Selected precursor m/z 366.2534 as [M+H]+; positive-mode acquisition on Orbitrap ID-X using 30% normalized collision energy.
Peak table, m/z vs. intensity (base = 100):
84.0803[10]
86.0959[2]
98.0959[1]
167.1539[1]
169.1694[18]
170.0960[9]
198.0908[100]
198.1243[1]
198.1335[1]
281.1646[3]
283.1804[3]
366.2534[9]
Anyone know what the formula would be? C23H31N3O. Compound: 1-{[1,4'-BIPIPERIDIN]-1'-YL}-2-[1-(4-METHYLPHENYL)-1H-PYRROL-2-YL]ETHAN-1-ONE. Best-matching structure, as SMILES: c1ccc(CC(=O)N2CCC(N3CCCCC3)CC2)n1-c1ccc(C)cc1.
